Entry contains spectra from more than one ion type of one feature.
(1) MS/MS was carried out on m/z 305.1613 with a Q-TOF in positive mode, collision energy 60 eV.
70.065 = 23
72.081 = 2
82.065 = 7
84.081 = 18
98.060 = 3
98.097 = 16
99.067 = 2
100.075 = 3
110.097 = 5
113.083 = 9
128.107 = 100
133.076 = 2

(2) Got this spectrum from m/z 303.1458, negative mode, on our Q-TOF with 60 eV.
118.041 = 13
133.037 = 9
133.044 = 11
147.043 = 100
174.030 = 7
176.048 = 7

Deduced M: 304.1540 from 305.1613 as [M+H]+; 304.1531 from 303.1458 as [M-H]-.
Which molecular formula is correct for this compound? C15H20N4O3. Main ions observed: from the [M-H]- precursor, 176.048 C8H6N3O2-, 174.030 C8H4N3O2-, 118.041 C6H4N3-. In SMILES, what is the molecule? CC1CN(C(C)C(=O)Nc2ccc3[nH]c(=O)[nH]c3c2)CCO1. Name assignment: 2-(2-methylmorpholin-4-yl)-N-(2-oxo-2,3-dihydro-1H-1,3-benzodiazol-5-yl)propanamide.
